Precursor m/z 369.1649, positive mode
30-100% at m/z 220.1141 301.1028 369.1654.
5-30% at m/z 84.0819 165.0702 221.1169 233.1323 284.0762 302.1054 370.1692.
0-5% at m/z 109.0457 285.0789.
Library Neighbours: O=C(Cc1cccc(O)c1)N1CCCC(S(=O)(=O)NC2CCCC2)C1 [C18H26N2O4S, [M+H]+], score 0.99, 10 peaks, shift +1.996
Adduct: [M+H]+
Neutral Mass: 368.1570
Formula: C18H25FN2O3S
Fragments: 301.1028 C13H18FN2O3S+; 284.0762 C13H15FNO3S+; 220.1141 C13H15FNO+; 84.0819 C5H10N+
Smiles: O=C(Cc1ccc(F)cc1)N1CCCC(S(=O)(=O)NC2CCCC2)C1
Instrument: Bruker timsTOF Pro 2
Collision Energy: 20 eV
Ccs: 185.6
